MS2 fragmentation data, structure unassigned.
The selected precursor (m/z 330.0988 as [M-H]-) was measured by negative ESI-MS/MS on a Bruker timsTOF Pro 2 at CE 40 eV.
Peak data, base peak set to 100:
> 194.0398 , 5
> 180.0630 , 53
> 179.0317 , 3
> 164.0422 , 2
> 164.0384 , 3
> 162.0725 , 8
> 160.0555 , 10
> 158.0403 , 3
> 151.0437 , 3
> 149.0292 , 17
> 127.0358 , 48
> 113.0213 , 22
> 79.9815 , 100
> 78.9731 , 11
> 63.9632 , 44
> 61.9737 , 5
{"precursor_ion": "C15H18F2NO3S-", "formula": "C15H19F2NO3S", "groups": "sulfonamide, benzene ring, aryl fluoride", "smiles": "C(C1CCCO1)S(=O)(=O)NC1CCCc2c(F)cc(F)cc21"}
